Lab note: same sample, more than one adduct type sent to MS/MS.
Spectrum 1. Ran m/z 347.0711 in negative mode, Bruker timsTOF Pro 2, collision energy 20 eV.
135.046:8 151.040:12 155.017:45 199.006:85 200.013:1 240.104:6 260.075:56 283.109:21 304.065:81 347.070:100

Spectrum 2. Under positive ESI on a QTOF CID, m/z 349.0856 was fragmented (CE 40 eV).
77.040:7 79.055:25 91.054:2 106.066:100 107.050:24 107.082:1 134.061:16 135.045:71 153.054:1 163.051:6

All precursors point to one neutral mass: 348.0784 from 347.0711 as [M-H]-, 348.0783 from 349.0856 as [M+H]+.
formula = C16H16N2O5S
fragments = from the [M-H]- precursor, 304.065 C15H14NO4S-; 260.075 C14H14NO2S-; 199.006 C8H7O4S-; 155.017 C7H7O2S-; 135.046 C8H7O2-
smiles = C(NS(=O)(=O)c1ccc(C(=O)O)cc1C)(C(N)=O)c1ccccc1
